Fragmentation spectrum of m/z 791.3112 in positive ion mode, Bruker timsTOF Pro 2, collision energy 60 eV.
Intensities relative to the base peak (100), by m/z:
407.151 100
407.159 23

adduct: [2M+Na]+
neutral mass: 384.1620
formula: C20H24N4O2S
rdbe: 11
